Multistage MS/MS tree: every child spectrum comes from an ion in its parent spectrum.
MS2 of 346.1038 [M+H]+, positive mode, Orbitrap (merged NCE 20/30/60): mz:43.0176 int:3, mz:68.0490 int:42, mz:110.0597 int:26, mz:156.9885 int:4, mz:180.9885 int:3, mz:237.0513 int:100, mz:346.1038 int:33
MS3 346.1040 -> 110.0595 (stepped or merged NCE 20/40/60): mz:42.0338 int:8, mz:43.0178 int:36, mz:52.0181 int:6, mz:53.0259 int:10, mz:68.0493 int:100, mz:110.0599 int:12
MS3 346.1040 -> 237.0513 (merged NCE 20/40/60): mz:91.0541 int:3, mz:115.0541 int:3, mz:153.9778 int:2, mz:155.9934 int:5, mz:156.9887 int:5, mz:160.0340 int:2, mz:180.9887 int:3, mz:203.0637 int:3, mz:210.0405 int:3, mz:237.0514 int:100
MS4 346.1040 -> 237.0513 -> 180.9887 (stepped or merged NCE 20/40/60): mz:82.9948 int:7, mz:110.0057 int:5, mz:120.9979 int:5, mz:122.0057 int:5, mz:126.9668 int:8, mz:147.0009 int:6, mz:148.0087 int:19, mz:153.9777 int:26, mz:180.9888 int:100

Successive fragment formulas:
C17H20N3OS2+ -(C11H12N2S2)-> C6H8NO+
C17H20N3OS2+ -(C6H7NO)-> C11H13N2S2+ -(C4H8)-> C7H5N2S2+
Candidate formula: C17H19N3OS2
Which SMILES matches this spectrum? Cc1noc(C)c1CSc1ncnc2sc3c(c12)CCCCC3
